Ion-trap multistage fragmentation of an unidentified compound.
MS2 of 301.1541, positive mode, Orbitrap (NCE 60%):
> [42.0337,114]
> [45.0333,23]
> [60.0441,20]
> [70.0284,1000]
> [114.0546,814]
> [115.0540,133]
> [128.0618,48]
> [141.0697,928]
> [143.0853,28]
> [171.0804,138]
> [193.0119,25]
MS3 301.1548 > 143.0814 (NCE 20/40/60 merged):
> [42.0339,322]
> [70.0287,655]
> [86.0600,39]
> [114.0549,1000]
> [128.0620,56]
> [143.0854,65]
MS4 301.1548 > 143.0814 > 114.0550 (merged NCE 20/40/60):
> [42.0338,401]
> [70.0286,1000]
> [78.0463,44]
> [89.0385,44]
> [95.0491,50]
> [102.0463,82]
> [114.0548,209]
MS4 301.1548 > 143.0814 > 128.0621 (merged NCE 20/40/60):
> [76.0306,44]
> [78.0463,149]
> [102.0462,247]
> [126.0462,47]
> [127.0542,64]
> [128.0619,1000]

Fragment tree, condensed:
C17H21N2O3+ -(C11H10O)-> C6H11N2O2+ -(CH3N)-> C5H8NO2+
What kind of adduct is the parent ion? [M+H]+. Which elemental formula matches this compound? C17H20N2O3. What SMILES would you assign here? COc1ccc2ccccc2c1CNC(=O)N1CCOCC1.
